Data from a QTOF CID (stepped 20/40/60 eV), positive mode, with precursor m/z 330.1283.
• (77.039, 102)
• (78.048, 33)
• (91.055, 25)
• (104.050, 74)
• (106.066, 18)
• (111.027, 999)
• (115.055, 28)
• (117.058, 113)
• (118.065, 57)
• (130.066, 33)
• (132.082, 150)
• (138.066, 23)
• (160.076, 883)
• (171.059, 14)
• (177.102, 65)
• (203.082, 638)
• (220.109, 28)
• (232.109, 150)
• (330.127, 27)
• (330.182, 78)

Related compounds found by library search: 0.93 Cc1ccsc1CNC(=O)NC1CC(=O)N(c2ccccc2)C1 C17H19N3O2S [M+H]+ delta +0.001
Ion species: [M+H]+
What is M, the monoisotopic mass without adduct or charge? 329.1198
Provide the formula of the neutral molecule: C17H19N3O2S
Major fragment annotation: 232.109 C12H14N3O2+; 203.082 C11H11N2O2+; 160.076 C10H10NO+; 132.082 C9H10N+; 111.027 C6H7S+
Any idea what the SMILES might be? Cc1ccc(CNC(=O)NC2CC(=O)N(c3ccccc3)C2)s1
